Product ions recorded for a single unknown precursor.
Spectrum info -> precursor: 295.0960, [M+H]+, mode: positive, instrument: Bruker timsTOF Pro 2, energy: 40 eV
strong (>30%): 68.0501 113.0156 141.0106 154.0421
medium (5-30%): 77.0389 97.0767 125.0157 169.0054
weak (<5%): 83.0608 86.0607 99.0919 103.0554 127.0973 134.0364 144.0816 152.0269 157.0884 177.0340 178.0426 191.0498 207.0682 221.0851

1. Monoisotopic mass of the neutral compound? 294.0884
2. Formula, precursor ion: C13H16ClN4O2+
3. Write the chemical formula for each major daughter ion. 169.0054 C8H6ClO2+, 154.0421 C8H9ClN+, 141.0106 C7H6ClO+, 113.0156 C6H6Cl+, 68.0501 C4H6N+
4. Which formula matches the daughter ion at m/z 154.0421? C8H9ClN+
5. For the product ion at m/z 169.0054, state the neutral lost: C5H10N4
6. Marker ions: 125.0157 = chlorobenzyl; 77.0389 = phenyl
7. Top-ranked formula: C13H15ClN4O2
8. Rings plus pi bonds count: 8
9. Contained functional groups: carboxylic acid; tertiary amine; benzene ring; aryl chloride
10. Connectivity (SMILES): CN(Cc1cn(C)nn1)C(C(=O)O)c1cccc(Cl)c1
